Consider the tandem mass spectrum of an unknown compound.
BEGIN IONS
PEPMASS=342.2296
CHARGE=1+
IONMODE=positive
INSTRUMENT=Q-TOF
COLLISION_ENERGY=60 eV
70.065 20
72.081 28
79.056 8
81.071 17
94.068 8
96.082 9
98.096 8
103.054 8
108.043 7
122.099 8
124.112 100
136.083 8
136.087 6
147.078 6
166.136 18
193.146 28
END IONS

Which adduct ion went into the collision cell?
[M+H]+
Neutral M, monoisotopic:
341.2216
Parent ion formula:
C19H28N5O+
Fragment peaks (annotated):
193.146 C10H17N4+; 124.112 C8H14N+; 72.081 C4H10N+
Give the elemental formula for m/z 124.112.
C8H14N+
Anyone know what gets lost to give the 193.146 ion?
C9H11NO
Empirical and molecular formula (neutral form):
C19H27N5O
Equivalents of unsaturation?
9
What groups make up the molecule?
amide; tertiary amine; benzene ring; piperidine
Elucidated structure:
c1ccccc1CCNC(=O)C(C)N1CCCC(Cn2cncn2)C1
